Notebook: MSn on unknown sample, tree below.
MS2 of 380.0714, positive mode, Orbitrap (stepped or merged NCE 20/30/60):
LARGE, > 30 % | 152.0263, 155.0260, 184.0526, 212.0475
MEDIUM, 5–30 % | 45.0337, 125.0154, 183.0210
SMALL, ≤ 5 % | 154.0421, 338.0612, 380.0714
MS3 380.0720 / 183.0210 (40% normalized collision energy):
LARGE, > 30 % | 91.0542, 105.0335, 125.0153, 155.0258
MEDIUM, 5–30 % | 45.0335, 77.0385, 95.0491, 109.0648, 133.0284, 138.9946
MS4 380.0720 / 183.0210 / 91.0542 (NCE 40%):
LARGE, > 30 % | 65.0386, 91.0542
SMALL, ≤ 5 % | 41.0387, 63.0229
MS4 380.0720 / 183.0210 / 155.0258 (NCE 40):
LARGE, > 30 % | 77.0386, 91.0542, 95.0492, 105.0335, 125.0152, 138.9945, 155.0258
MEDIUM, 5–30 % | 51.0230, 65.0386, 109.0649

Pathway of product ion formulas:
C18H19ClNO4S+, minus C9H11NO2S gives C9H8ClO2+, minus C2HClO2 gives C7H7+
C18H19ClNO4S+, minus C9H11NO2S gives C9H8ClO2+, minus CO gives C8H8ClO+
1. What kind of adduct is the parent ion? [M+H]+
2. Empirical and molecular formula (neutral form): C18H18ClNO4S
3. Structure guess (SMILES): COC(=O)C(c1ccccc1Cl)N1CCc2sc(OC(C)=O)cc2C1
4. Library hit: vicagrel
